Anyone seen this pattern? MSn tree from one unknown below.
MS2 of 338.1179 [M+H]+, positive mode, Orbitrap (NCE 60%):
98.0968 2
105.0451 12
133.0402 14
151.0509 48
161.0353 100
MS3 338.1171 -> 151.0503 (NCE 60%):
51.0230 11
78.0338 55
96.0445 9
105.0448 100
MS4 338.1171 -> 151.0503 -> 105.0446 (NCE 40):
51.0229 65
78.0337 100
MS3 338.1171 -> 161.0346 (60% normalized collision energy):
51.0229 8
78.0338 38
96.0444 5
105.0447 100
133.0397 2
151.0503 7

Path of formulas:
C15H20N3O4S+ -(C7H15NO2S)-> C8H5N2O2+
Question: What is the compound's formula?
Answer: C15H19N3O4S
Question: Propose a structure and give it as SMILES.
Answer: CS(=O)(=O)C1CCCN(C(=O)c2ccc3[nH]c(=O)[nH]c3c2)CC1
